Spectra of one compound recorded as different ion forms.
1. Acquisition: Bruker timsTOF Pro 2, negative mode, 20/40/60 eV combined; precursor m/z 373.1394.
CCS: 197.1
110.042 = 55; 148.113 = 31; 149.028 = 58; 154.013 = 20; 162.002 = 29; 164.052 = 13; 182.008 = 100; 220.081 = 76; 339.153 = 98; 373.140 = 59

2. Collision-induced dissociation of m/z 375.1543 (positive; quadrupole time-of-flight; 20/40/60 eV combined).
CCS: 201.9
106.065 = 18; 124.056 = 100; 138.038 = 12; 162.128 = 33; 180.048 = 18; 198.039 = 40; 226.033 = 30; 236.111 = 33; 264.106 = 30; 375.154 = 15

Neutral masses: 374.1467 from 373.1394 as [M-H]-; 374.1470 from 375.1543 as [M+H]+.
formula	C20H23FN2O2S
fragments	from the [M+H]+ precursor, 264.106 C14H18NO2S+, 236.111 C13H18NOS+, 198.039 C9H9FNOS+, 162.128 C11H16N+, 124.056 C7H7FN+
smiles	CC(C)(C)c1ccc(NC(=O)CSCC(=O)Nc2ccc(F)cc2)cc1
